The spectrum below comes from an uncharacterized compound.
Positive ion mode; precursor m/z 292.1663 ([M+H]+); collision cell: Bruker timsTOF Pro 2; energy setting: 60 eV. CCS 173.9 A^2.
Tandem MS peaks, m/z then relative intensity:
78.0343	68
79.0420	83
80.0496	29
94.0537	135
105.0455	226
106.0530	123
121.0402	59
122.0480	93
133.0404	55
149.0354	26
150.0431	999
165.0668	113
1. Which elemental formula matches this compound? C15H21N3O3
2. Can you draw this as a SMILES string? COc1ncc(C)cc1NC(=O)N1CCOC2CCCC21
